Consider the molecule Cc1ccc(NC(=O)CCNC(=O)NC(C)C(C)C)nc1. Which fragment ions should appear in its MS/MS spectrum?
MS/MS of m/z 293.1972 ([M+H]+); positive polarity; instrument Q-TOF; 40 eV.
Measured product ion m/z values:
72.0445 3
92.0501 40
109.0767 100
110.0607 3
121.0767 7
133.0764 7
135.0560 7
145.0768 62
151.0878 4
163.0873 48
188.0822 4
206.0930 3
Ion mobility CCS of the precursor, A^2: 174.9
